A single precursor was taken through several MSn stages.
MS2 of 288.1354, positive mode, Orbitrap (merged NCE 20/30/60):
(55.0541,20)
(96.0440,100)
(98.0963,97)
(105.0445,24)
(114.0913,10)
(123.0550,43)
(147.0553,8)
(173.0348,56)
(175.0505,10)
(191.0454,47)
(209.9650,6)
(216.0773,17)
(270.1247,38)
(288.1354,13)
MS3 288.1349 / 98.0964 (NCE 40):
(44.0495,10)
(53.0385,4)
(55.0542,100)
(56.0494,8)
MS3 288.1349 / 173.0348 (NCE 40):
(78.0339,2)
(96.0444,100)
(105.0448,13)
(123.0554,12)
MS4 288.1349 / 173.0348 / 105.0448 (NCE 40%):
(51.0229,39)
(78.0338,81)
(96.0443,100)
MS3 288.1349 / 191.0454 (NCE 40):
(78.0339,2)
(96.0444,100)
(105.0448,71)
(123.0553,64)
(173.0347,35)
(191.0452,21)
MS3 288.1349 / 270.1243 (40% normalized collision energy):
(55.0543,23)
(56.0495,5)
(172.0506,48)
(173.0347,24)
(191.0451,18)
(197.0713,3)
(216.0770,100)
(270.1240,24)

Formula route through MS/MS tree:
C15H18N3O3+, minus C9H6N2O3 gives C6H12N+
C15H18N3O3+, minus C6H13NO gives C9H5N2O2+
C15H18N3O3+, minus H2O gives C15H16N3O2+
Precursor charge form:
[M+H]+
What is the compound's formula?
C15H17N3O3
Identify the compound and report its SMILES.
O=C(c1cnc2ccccn2c1=O)N(CCO)C1CCC1
